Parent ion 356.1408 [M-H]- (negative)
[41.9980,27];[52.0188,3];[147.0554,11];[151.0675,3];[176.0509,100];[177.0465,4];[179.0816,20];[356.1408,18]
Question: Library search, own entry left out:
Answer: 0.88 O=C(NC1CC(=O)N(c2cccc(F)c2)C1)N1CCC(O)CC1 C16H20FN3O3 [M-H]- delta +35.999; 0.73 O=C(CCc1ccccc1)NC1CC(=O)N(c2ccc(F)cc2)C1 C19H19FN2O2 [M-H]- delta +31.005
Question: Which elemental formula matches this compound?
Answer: C19H20FN3O3
Question: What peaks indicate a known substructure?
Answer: 41.9980 = cyanate
Question: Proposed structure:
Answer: C1(=O)CC(NC(=O)NCc2ccccc2OC)CN1c1cccc(F)c1
Question: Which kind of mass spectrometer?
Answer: Orbitrap ID-X
Question: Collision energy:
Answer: NCE 15/20/60 merged
